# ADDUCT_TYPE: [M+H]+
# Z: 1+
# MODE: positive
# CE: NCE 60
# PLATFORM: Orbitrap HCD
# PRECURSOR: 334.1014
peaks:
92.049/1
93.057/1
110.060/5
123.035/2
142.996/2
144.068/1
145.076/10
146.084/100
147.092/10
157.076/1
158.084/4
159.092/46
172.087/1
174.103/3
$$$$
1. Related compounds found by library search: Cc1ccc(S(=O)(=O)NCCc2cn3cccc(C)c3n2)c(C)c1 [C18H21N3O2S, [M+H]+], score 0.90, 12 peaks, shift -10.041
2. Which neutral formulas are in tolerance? C16H16FN3O2S (-1.8 ppm), C14H10F3N7 (-2.6 ppm), C11H19F4N3S2 (-4.6 ppm); 37 CHNOPSFCl formulas within 5 ppm
3. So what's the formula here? C16H16FN3O2S
4. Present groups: sulfonamide, benzene ring, pyridine, imidazole, aryl fluoride
5. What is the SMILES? Cc1ccn2cc(CCNS(=O)(=O)c3ccc(F)cc3)nc2c1
